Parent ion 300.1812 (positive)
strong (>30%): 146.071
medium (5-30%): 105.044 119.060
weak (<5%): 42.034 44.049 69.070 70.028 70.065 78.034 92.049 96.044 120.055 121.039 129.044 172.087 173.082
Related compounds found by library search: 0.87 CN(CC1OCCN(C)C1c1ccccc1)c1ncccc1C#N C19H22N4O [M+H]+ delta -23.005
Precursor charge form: [M+H]+
Exact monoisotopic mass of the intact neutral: 299.1746
State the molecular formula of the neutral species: C16H21N5O
Unsaturation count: 9
Any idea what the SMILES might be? N#Cc1cccnc1N1CCN(C(=O)NCC2CCC2)CC1
Instrument: Orbitrap ID-X
Which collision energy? 60% (normalized)
